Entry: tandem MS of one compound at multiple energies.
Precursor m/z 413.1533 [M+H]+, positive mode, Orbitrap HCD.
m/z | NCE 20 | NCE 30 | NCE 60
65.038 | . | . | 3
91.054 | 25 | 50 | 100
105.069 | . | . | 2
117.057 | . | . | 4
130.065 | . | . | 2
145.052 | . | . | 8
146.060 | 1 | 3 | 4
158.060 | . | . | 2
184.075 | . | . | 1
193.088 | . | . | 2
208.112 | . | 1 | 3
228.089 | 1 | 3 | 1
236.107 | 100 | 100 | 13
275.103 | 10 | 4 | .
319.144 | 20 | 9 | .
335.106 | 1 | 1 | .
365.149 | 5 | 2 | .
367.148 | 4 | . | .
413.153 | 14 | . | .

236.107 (C16H14NO+) rules the low-energy spectrum, and 91.054 (C7H7+) rules the high-energy one.
- What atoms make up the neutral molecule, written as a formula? C22H24N2O4S
- Any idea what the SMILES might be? CSCCC(NC(=O)Cn1ccc2cc(OCc3ccccc3)ccc21)C(=O)O
